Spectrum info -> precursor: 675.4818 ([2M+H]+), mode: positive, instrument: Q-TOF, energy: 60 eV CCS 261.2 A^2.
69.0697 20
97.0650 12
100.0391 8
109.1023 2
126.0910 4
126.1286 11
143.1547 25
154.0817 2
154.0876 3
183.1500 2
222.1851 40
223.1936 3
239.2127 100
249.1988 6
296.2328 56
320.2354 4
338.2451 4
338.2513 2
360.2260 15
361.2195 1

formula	C18H31N3O3
rdbe	5
smiles	CC(=O)NCC(=O)NCC1CCC(CNC(=O)C2(C)CCC2)CC1
